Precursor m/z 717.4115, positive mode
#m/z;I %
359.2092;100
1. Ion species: [2M+H]+
2. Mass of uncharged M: 358.2005
3. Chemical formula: C19H26N4O3
4. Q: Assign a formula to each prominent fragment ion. 359.2092 C19H27N4O3+
5. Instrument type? Bruker timsTOF Pro 2
6. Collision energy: 20 eV
7. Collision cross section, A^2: 265.8
